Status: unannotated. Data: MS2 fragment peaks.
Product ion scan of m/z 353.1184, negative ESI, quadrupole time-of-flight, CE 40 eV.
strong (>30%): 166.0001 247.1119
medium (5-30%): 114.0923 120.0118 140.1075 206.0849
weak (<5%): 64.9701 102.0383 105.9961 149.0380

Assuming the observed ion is [M+HCOO]-, M is 353.1184 - 44.9982 = 308.1202 Da.
Elemental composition C12H24N2O3S2 (-8.6 ppm, RDBE 2), picked from 40 formulas within 10 ppm.
How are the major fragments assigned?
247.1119 C10H19N2O3S-, loss of C3H6O2S
206.0849 C8H16NO3S-, loss of C5H9NO2S
166.0001 C4H8NO2S2-, loss of C9H17NO3
140.1075 C8H14NO-, loss of C5H11NO4S2
120.0118 C3H6NO2S-, loss of C10H19NO3S
114.0923 C6H12NO-, loss of C7H13NO4S2
64.9701 HO2S-, loss of C13H24N2O3S
The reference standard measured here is 2-ethyl-N-[2-(thiomorpholine-4-sulfonyl)ethyl]butanamide, C12H24N2O3S2, N1(S(=O)(=O)CCNC(=O)C(CC)CC)CCSCC1.
